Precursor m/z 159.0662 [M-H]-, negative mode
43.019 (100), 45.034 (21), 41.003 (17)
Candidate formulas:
C7H12O4 (-0.5 ppm)
Which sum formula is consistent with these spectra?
C7H12O4
Can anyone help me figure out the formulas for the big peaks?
45.034 C2H5O-; 43.019 C2H3O-; 41.003 C2HO-
What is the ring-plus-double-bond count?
2
Deduced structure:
CCOC1(C(=O)O)CCOC1
Which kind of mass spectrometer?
Orbitrap ID-X
Which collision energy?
NCE 60%
